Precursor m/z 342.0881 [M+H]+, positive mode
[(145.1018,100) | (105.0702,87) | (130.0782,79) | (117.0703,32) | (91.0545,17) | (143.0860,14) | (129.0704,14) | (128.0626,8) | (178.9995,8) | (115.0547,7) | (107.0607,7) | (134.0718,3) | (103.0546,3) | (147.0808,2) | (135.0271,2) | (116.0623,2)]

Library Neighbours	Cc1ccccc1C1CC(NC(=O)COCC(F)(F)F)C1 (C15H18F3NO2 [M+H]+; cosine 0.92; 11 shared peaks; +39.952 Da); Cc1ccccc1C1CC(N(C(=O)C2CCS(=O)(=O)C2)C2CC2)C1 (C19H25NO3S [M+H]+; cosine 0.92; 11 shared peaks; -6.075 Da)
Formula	C15H14F3N3OS
Rdbe	9
Smiles	Cc1cc(C)cc(C2(C(=O)Nc3nnc(C(F)(F)F)s3)CC2)c1
Instrument	Orbitrap ID-X
Collision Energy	60% (normalized)
